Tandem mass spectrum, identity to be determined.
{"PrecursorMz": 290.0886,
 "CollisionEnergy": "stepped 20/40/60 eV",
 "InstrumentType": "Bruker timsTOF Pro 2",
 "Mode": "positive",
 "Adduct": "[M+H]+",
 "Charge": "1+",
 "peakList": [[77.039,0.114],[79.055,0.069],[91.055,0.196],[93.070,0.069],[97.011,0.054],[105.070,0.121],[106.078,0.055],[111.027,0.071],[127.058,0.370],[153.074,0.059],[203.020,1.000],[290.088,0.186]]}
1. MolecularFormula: C12H19NO3S2
2. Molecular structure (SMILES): CC1(O)CN(S(=O)(=O)c2ccc(C(C)(C)C)s2)C1
